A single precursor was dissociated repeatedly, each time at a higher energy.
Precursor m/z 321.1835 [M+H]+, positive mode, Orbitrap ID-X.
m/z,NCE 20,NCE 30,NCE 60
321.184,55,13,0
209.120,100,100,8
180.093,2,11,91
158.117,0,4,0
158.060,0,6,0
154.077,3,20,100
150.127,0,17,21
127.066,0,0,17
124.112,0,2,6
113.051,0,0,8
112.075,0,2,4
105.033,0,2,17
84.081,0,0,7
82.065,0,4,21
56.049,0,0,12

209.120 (C10H14FN4+) dominates at low energy and 154.077 (C7H9FN3+) at high energy.
{"formula": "C15H21FN6O", "smiles": "Cc1ncnc(N2CCN(Cc3nc(C(C)C)no3)CC2)c1F"}
